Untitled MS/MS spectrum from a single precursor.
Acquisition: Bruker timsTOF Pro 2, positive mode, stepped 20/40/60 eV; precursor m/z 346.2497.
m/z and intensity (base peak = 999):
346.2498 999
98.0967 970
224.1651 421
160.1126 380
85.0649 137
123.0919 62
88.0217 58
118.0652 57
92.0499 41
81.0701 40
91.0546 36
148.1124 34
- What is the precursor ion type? [M+H]+
- What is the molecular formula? C20H31N3O2
- Connectivity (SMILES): CN(Cc1ccccn1)C1CCCN(C(=O)CC2CCCCO2)CC1
